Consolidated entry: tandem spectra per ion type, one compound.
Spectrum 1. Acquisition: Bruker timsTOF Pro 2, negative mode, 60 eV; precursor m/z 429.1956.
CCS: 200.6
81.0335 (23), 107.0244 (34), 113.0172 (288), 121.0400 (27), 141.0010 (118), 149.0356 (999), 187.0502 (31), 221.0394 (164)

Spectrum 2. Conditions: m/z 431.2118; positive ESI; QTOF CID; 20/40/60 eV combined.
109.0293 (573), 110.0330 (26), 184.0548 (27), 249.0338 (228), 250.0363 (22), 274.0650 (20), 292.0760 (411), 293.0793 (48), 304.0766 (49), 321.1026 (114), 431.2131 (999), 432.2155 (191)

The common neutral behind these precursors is 430.2029 from 429.1956 as [M-H]-; 430.2045 from 431.2118 as [M+H]+.
{"formula": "C22H30N4O3S", "fragments": "from the [M-H]- precursor, 113.0172 C4H5N2S-", "smiles": "Cc1occc1C(=O)Nc1nc(CC(=O)NCCN2CC=C(C(C)(C)C)CC2)cs1"}
